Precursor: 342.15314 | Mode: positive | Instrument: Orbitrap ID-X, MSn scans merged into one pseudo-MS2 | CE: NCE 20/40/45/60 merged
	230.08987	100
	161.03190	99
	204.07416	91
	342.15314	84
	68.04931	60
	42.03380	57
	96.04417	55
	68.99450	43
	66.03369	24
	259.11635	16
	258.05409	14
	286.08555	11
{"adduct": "[M+H]+", "candidate_formulas": "C15H26F3NS2 (0.0 ppm), C15H18F3N5O (-1.4 ppm), C10H24FN7OS2 (-2.7 ppm), C17H22ClF2N3 (-3.4 ppm); 22 CHNOPSFCl formulas within 5 ppm", "formula": "C15H18F3N5O", "precursor_ion": "C15H19F3N5O+", "rdbe": "8", "groups": "tertiary amine, piperazine, pyrimidine, trifluoromethyl", "smiles": "Cc1cc(CN2CCN(c3cc(C(F)(F)F)nc(C)n3)CC2)on1"}
